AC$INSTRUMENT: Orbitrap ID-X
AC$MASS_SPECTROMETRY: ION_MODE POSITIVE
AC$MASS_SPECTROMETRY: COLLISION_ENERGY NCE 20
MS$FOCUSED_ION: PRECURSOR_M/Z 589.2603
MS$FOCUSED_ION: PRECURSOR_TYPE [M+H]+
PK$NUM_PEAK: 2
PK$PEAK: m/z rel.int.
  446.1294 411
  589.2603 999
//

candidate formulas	C28H37FN6O5S (0.0 ppm), C24H40ClF3N4O7 (-1.3 ppm), C21H43F3N2O11S (-1.6 ppm); 278 CHNOPSFCl formulas within 5 ppm
formula	C28H37FN6O5S
precursor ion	C28H38FN6O5S+
fragments	446.1294 C20H21FN5O4S+
rdbe	13
smiles	COc1ncc(-c2nc(N3CCOCC3)nc3c(CN4CCC(C(C)(C)O)CC4)cc(F)cc23)cc1NS(C)(=O)=O
name	linperlisib
